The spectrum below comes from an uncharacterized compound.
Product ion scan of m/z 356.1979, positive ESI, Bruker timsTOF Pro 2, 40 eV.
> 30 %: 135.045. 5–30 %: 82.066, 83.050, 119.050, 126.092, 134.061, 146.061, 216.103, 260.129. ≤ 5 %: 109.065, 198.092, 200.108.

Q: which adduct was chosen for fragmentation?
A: [M+H]+
Q: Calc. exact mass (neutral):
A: 355.1896
Q: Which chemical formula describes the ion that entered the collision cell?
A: C20H26N3O3+
Q: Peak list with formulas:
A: 216.103 C13H14NO2+, 146.061 C9H8NO+, 135.045 C8H7O2+, 134.061 C8H8NO+, 82.066 C5H8N+
Q: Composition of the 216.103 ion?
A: C13H14NO2+
Q: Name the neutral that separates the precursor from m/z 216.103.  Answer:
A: C7H12N2O
Q: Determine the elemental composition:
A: C20H25N3O3
Q: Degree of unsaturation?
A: 10
Q: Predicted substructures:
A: carboxylic acid, tertiary amine, benzene ring, piperidine
Q: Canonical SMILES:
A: O=C(O)c1ccccc1CN1CCC(Cc2nc(C3CCC3)no2)CC1
